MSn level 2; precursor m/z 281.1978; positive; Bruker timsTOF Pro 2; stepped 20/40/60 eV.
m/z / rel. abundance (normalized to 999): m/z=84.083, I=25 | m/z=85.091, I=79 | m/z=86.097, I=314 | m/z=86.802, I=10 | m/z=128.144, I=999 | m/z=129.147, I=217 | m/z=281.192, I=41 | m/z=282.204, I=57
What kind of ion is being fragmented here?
[M+H]+
Determine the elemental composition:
C14H24N4O2
What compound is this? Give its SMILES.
COc1nn(C)cc1NC(=O)NC1(C)C(C)(C)C1(C)C
